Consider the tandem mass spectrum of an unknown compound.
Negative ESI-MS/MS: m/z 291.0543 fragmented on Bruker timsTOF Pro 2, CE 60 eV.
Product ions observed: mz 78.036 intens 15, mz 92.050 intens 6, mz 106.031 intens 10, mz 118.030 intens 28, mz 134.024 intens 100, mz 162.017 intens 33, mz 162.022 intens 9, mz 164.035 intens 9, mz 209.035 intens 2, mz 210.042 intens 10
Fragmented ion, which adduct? [M-H]-. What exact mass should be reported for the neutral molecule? 292.0615. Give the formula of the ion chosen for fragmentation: C14H12ClN2O3-. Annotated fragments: 134.024 C7H4NO2-; 118.030 C7H4NO-; 78.036 C5H4N-. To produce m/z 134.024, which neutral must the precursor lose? C7H8ClNO. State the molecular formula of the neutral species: C14H13ClN2O3. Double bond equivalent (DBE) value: 9. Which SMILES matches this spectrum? COc1ccc(NC(=O)c2ccncc2Cl)cc1CO.
